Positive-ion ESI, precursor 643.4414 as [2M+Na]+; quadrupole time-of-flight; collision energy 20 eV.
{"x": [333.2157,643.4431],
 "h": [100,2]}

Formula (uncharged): C17H30N2O3.
